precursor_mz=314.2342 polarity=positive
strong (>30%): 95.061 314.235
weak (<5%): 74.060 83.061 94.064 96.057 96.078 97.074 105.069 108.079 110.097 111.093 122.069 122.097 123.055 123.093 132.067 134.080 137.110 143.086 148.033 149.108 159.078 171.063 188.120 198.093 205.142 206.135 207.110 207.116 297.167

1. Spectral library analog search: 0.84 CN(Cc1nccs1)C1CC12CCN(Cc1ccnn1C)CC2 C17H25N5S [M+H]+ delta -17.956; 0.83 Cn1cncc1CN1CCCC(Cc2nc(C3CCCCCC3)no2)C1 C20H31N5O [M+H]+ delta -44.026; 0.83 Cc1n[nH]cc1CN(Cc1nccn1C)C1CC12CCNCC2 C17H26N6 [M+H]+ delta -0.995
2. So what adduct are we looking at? [M+H-H2O]+
3. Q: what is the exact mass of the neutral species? 331.2372
4. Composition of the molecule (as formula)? C18H29N5O
5. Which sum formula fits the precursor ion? C18H28N5+
6. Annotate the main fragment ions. 122.097 C8H12N+; 95.061 C5H7N2+; 94.064 C6H8N+
7. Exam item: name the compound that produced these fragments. 2-[1-(aminomethyl)cyclopropyl]-N-{6-azaspiro[2.5]octan-1-yl}-N-[(1-methyl-1H-imidazol-2-yl)methyl]acetamide
8. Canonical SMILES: Cn1ccnc1CN(C(=O)CC1(CN)CC1)C1CC12CCNCC2
9. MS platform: Bruker timsTOF Pro 2
10. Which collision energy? stepped 20/40/60 eV
11. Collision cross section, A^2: 175.1
